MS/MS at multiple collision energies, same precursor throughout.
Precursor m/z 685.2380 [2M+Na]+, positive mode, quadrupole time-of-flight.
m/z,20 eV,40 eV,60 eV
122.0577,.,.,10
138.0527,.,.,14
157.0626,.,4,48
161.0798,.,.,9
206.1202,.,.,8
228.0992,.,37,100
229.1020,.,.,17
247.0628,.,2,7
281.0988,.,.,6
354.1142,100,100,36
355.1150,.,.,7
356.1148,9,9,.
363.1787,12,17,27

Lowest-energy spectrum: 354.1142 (C18H21NNaO3S+) on top. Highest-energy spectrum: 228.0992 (C12H15NNaO2+) on top.
{"formula": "C18H21NO3S", "smiles": "C(CNC(=O)C(C)Oc1cccc(C)c1)S(=O)c1ccccc1"}
